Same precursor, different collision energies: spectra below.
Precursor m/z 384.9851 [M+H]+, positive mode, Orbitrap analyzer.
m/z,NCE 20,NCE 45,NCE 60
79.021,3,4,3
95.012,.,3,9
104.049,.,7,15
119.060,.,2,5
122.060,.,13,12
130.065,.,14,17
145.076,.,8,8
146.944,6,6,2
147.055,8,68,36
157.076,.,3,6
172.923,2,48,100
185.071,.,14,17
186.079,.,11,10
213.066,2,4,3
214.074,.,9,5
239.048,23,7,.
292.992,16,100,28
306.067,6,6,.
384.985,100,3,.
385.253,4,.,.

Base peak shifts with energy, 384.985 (C14H14BrN2O4S+) first, then 172.923 (C5H2BrO2+) at the top of the ramp.
Fragments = 292.992 C12H10BrN2O2+; 239.048 C10H11N2O3S+; 186.079 C11H10N2O+; 185.071 C11H9N2O+; 172.923 C5H2BrO2+; 147.055 C8H7N2O+; 130.065 C9H8N+; 122.060 C7H8NO+
Formula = C14H13BrN2O4S
Smiles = O=C(Nc1cccc(N2CCCS2(=O)=O)c1)c1ccc(Br)o1
